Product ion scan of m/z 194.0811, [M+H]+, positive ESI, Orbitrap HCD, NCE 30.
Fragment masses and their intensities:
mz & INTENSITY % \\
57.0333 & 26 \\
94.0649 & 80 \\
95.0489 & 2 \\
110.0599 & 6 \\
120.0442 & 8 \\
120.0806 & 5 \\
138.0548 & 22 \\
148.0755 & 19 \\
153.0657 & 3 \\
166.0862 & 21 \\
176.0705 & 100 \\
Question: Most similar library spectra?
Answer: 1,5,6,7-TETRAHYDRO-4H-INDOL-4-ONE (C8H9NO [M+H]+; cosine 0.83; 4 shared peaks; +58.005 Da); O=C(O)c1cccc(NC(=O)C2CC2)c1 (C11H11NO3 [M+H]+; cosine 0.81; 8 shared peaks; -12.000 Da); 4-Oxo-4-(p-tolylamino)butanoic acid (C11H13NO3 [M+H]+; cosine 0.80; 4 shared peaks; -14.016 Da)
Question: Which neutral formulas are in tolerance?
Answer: C10H11NO3 (-0.4 ppm), C8H13F2NS (+0.8 ppm), C5H12ClN5O (+4.1 ppm)
Question: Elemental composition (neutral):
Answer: C10H11NO3
Question: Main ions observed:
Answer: 176.0705 C10H10NO2+; 166.0862 C9H12NO2+; 138.0548 C7H8NO2+; 94.0649 C6H8N+; 57.0333 C3H5O+
Question: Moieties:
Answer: carboxylic acid, amide, benzene ring
Question: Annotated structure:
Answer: c1ccc(NC(=O)CC)cc1C(=O)O
